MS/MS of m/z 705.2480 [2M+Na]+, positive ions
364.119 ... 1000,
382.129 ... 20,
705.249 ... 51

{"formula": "C16H23NO5S", "instrument": "Bruker timsTOF Pro 2", "collision_energy": "20 eV", "ccs": "266.1"}
